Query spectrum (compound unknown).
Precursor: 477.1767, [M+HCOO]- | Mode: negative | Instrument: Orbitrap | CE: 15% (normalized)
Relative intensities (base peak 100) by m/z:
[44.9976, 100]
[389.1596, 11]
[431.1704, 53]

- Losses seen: CH2O2 (formic acid from the adduct) to 431.1704
- Formula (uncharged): C23H28O8
- Top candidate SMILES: COC(=O)C1CC(OC(C)=O)C(=O)C2C1(C)CCC1C(=O)OC(c3ccoc3)CC12C
- Name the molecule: Salvinorin A
- Commonly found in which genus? Salvia
